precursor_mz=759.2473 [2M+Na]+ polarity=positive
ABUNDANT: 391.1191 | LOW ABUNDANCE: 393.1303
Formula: C16H18F2N4O4
Rdbe: 9
Instrument: Bruker timsTOF Pro 2
Collision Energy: 20 eV
Ccs: 263.7
